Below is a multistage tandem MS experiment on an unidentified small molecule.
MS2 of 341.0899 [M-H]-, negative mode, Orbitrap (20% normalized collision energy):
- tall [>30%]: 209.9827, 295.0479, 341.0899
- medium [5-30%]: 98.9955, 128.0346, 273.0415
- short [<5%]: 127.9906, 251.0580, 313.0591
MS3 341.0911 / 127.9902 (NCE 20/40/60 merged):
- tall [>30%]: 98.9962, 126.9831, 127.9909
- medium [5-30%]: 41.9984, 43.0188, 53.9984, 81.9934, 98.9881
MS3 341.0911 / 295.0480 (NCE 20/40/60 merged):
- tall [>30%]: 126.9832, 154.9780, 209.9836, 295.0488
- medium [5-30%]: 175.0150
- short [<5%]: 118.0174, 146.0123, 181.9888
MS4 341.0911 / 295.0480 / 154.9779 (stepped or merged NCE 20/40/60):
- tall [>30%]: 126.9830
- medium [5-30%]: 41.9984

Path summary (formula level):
C15H18ClN2O5-, minus C10H15NO4 gives C5H3ClNO-
C15H18ClN2O5-, minus C2H6O gives C13H12ClN2O4-, minus C7H10NO2 gives C6H2ClNO2-
{"formula": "C15H19ClN2O5", "smiles": "CCOC(=O)CNC(=O)c1cnc(OC2CCOCC2)c(Cl)c1"}
